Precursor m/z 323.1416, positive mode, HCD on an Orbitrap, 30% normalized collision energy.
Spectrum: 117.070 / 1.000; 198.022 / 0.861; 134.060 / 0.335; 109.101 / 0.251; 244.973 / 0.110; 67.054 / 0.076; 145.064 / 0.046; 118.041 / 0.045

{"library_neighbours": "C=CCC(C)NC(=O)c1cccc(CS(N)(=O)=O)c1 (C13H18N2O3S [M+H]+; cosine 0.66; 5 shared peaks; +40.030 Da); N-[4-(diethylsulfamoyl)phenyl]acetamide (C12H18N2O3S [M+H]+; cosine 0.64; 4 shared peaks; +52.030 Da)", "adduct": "[M+H]+", "candidate_formulas": "C14H24FO5P (-0.7 ppm), C18H23ClO3 (+2.3 ppm), C16H22N2O3S (-2.5 ppm), C8H21ClF2N6O3 (+3.6 ppm), C13H24Cl2N4O (+5.0 ppm); 23 CHNOPSFCl formulas within 5 ppm", "formula": "C16H22N2O3S", "fragments": "198.022 C8H8NO3S+, 145.064 C10H9O+, 134.060 C8H8NO+, 109.101 C8H13+, 67.054 C5H7+", "smiles": "NS(=O)(=O)Cc1cccc(C(=O)NC2CC23CCCCC3)c1"}
